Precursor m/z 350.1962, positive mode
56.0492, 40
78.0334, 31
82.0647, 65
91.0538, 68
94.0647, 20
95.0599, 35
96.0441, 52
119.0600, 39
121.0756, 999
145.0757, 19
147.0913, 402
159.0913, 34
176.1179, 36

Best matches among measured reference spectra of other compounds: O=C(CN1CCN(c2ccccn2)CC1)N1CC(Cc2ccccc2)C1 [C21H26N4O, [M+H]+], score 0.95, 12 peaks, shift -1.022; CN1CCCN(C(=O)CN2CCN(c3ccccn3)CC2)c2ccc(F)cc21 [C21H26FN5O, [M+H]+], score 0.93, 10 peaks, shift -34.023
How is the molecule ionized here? [M+H]+
What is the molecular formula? C20H23N5O
Annotate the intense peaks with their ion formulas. 147.0913 C9H11N2+, 121.0756 C7H9N2+, 96.0441 C5H6NO+, 91.0538 C7H7+, 82.0647 C5H8N+
If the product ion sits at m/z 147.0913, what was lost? C11H13N3O
Which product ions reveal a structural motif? 91.0538 = benzyl/tropylium
Structure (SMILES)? O=C(CN1CCN(c2ccccn2)CC1)N1N=CCC1c1ccccc1
Which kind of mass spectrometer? Orbitrap ID-X
Which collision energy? NCE 60%
